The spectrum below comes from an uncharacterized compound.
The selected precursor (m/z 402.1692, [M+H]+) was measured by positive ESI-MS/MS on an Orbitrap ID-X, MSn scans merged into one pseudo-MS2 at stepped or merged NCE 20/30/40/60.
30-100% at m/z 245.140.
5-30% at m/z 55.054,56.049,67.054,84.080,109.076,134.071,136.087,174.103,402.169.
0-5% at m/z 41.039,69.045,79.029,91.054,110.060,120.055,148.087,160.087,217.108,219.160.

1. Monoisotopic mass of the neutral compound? 401.1619
2. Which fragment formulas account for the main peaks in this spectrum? 245.140 C13H17N4O+; 174.103 C10H12N3+; 136.087 C7H10N3+; 134.071 C7H8N3+; 109.076 C6H9N2+; 84.080 C5H10N+; 67.054 C5H7+; 56.049 C3H6N+
3. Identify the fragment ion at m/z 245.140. C13H17N4O+
4. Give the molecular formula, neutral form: C20H24ClN5O2
5. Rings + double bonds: 11
6. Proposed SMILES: C1(N(c2ccncn2)C2CC2)CCN(C(=O)Nc2cc(Cl)ccc2OC)CC1
